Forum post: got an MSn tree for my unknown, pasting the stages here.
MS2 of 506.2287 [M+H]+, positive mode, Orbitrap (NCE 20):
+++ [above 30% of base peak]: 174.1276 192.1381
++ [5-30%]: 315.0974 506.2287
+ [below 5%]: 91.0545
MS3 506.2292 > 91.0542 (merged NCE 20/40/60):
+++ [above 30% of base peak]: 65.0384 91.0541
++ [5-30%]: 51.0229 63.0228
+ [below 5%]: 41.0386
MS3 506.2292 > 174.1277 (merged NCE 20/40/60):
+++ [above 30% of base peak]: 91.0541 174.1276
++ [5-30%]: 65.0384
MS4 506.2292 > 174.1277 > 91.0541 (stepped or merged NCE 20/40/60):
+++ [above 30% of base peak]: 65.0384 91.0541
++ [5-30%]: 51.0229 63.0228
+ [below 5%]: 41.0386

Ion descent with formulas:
C28H32N3O6+ -(C21H25N3O6)-> C7H7+
C28H32N3O6+ -(C16H16N2O6)-> C12H16N+ -(C5H9N)-> C7H7+
Identify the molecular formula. C28H31N3O6. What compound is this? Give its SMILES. COC(=O)C1=C(C)NC(C)=C(C(=O)OC2CCCN(Cc3ccccc3)C2)C1c1cccc([N+](=O)[O-])c1. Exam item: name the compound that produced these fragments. Benidipine.
